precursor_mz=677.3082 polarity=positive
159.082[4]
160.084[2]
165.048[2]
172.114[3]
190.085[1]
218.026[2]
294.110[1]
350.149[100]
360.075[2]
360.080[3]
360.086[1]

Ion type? [2M+Na]+. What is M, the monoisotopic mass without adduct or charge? 327.1583. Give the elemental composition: C18H21N3O3. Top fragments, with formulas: 350.149 C18H21N3NaO3+. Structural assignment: o1nc(C)nc1C1CC(O)CN1C(=O)c1ccc2c(c1)CCCC2. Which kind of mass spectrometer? Bruker timsTOF Pro 2. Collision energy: 60 eV. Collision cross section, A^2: 263.6.
